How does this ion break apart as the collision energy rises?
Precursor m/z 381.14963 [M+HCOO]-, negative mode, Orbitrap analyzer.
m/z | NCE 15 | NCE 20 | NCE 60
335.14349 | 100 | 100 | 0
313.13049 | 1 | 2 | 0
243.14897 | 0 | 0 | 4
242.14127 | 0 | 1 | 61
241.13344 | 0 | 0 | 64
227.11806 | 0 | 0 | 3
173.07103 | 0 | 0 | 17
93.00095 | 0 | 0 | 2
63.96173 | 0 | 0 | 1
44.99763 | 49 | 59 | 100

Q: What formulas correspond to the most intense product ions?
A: 335.14349 C17H23N2O3S-, 241.13344 C15H17N2O-
Q: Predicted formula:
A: C17H24N2O3S
Q: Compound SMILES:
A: CCS(=O)(=O)N1CCCc2ccc(NC(=O)C3CCCC3)cc21
Q: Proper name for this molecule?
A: N-[1-(ethanesulfonyl)-1,2,3,4-tetrahydroquinolin-7-yl]cyclopentanecarboxamide
